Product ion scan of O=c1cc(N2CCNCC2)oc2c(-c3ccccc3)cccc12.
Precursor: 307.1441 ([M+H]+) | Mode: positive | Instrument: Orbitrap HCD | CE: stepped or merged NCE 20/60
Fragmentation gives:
42.0339 (8, C2H4N+), 56.0495 (10, C3H6N+), 68.0494 (20, C4H6N+), 70.0651 (26, C4H8N+), 111.0916 (10), 141.0700 (14), 197.0601 (34, C13H9O2+), 307.1446 (100, C19H19N2O2+)
